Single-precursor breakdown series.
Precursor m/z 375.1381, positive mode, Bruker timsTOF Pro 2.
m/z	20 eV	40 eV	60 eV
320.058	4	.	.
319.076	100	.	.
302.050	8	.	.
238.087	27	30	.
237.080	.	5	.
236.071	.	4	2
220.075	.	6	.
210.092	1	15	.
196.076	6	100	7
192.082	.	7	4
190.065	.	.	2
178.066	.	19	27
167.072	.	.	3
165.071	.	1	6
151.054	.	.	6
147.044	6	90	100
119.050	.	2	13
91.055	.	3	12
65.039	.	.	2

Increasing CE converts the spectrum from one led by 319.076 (C15H15N2O4S+) to one led by 147.044 (C9H7O2+).
{"adduct": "[M+H]+", "fragments": "319.076 C15H15N2O4S+, 238.087 C15H12NO2+, 210.092 C14H12NO+, 196.076 C13H10NO+, 178.066 C13H8N+, 147.044 C9H7O2+, 119.050 C8H7O+, 91.055 C7H7+", "formula": "C19H22N2O4S", "name": "N-[3-(tert-butylsulfamoyl)phenyl]-2,3-dihydro-1-benzofuran-5-carboxamide", "smiles": "CC(C)(C)NS(=O)(=O)c1cccc(NC(=O)c2ccc3c(c2)CCO3)c1"}
